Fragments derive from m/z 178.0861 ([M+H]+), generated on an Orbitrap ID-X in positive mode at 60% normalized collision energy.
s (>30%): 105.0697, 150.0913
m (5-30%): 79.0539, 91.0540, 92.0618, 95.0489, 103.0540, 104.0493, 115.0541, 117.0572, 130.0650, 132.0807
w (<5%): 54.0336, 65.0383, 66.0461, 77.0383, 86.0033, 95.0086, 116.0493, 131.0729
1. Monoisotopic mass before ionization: 177.0790
2. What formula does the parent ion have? C10H12NO2+
3. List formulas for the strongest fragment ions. 150.0913 C9H12NO+; 117.0572 C8H7N+; 104.0493 C7H6N+
4. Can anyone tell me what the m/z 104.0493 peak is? C7H6N+
5. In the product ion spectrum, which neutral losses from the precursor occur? CO (carbon monoxide) to 150.0913, C3H6O2 (C3H6O2 (methyl acetate or propionic acid)) to 104.0493
6. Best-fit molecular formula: C10H11NO2
7. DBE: 6
8. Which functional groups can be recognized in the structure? carboxylic acid, pyridine
9. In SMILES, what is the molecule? O=C(O)c1cc2c(cn1)CCCC2
